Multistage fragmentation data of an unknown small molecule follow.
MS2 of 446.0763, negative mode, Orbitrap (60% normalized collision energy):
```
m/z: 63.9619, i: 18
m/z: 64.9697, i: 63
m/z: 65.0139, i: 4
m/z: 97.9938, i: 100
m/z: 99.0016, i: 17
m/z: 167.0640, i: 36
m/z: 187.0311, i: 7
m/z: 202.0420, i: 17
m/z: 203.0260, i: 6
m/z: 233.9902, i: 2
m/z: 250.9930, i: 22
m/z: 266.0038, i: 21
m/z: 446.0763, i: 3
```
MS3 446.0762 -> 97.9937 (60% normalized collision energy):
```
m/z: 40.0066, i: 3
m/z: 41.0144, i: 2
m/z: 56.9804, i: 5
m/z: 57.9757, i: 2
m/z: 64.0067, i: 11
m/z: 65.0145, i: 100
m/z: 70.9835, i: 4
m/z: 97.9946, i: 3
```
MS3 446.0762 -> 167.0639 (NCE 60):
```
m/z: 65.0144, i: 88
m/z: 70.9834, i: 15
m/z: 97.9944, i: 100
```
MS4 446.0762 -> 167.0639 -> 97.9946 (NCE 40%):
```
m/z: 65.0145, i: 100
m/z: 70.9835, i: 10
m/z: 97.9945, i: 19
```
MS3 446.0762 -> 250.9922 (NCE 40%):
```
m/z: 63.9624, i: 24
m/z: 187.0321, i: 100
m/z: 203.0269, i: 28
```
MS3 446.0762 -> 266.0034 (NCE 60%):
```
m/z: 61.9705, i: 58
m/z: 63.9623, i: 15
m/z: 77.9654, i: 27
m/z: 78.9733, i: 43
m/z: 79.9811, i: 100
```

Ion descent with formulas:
C21H21ClN3O2S2- -(C18H19ClNO2S)-> C3H2N2S-
Question: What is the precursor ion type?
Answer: [M-H]-
Question: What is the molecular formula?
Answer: C21H22ClN3O2S2
Question: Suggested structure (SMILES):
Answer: O=S(=O)(NCC1CCCN(c2nccs2)C1)c1cccc(-c2ccc(Cl)cc2)c1
